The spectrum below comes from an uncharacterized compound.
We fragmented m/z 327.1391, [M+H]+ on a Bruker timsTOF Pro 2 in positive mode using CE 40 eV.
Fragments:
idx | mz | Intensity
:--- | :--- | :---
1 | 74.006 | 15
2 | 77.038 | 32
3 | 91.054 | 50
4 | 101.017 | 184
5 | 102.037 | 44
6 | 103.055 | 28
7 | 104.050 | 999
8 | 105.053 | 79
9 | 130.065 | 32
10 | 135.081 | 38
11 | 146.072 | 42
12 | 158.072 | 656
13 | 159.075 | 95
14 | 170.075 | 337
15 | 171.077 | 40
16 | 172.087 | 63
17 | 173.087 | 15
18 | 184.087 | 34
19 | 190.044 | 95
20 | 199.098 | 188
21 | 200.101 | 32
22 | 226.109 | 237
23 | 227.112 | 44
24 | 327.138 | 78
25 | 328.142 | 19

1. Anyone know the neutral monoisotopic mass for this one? 326.1314
2. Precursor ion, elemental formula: C16H19N6S+
3. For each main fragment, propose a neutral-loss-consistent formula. 199.098 C11H11N4+, 170.075 C7H12N3S+, 158.072 C9H8N3+
4. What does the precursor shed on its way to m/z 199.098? C5H8N2S
5. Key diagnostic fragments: 77.038 = phenyl
6. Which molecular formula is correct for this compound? C16H18N6S
7. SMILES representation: CC(C)c1nsc(N2CCn3c(nnc3-c3ccccc3)C2)n1
